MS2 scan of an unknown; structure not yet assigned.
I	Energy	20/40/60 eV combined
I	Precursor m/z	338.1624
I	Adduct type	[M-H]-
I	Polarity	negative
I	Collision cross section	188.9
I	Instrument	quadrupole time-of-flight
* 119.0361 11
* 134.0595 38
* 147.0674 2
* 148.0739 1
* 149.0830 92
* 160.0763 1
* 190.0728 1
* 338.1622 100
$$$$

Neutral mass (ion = [M-H]-): 338.1624 + 1.0073 = 339.1697 Da.
Taking C18H21N5O2 from the 31 candidates at 10 ppm (+0.4 ppm error, RDBE 11).
Consistent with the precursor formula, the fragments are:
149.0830 C7H9N4-, loss of C11H11NO2
134.0595 C8H8NO-, loss of C10H12N4O
119.0361 C5H3N4-, loss of C13H17NO2
Candidate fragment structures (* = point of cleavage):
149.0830 *c1n[nH]c2c1c(CC)nn2C
119.0361 *c1n[nH]c2c1c(*)nn2C
The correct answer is N-{4-ethyl-6-methyl-1H,6H-[1,2]diazolo[3,4-c]pyrazol-3-yl}-6-methoxy-2,3-dihydro-1H-indene-1-carboxamide, C18H21N5O2, SMILES CCc1nn(C)c2[nH]nc(NC(=O)C3CCc4ccc(OC)cc43)c12.
